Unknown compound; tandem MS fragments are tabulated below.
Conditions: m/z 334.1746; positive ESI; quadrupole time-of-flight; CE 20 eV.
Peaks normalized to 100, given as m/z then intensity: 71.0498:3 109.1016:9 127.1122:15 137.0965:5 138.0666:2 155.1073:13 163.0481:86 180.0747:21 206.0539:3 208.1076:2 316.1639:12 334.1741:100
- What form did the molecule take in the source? [M+H]+
- exact_mass_neutral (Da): 333.1664
- Determine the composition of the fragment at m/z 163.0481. C6H6F3N2+
- From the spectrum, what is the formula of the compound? C15H22F3N3O2
- Best-matching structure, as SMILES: CC(C)C1OCCCC1C(=O)NCc1cn(C)nc1C(F)(F)F
